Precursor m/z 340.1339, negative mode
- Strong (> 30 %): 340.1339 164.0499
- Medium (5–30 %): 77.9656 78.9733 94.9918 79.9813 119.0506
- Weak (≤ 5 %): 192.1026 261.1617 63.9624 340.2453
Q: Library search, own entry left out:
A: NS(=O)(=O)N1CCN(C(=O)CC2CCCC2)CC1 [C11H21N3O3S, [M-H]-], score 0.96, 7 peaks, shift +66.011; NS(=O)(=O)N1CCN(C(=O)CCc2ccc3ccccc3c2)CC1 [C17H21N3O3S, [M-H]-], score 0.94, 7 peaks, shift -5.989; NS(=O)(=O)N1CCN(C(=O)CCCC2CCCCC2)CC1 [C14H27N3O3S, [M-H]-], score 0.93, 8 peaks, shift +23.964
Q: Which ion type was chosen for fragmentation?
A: [M-H]-
Q: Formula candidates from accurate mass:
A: C15H23N3O4S (+0.7 ppm), C13H25F2N3OS2 (+1.4 ppm), C14H25ClFNO5 (+1.9 ppm), C19H15N7 (+6.7 ppm), C17H21F2NO4 (-7.9 ppm); 53 CHNOPSFCl formulas within 10 ppm
Q: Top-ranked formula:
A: C15H23N3O4S
Q: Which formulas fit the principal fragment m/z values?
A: 164.0499 C4H10N3O2S-, 78.9733 HNO2S-, 77.9656 NO2S-
Q: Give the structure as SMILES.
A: CCOc1ccc(CCC(=O)N2CCN(S(N)(=O)=O)CC2)cc1
Q: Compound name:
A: 4-[3-(4-ethoxyphenyl)propanoyl]piperazine-1-sulfonamide
Q: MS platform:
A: Bruker timsTOF Pro 2
Q: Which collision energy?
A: stepped 20/40/60 eV
Q: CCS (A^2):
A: 176.1
